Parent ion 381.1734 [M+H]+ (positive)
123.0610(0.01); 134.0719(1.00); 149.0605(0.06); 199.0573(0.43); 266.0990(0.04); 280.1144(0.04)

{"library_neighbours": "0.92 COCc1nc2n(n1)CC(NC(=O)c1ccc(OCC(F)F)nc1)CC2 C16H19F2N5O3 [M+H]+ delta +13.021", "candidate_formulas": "C17H30Cl2F4 (+0.1 ppm), C18H22F2N4O3 (+0.3 ppm), C11H27F2N4O6P (+6.6 ppm), C20H25FO6 (+6.9 ppm); 89 CHNOPSFCl formulas within 10 ppm", "formula": "C18H22F2N4O3", "precursor_ion": "C18H23F2N4O3+", "smiles": "COCc1nc2n(n1)CC(NC(=O)c1cc(C)c(OC(F)F)c(C)c1)CC2", "instrument": "Bruker timsTOF Pro 2", "collision_energy": "40 eV", "ccs": "196.1"}
